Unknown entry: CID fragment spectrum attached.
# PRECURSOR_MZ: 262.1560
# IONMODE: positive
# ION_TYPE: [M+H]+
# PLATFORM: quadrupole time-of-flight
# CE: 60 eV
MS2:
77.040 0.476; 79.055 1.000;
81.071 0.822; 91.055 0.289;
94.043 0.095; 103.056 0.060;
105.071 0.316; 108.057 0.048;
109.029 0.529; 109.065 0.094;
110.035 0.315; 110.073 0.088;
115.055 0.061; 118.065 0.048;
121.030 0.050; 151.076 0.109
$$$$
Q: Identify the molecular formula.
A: C14H19N3O2
Q: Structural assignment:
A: CCn1cc(NC(=O)c2cc(C(C)C)oc2C)cn1
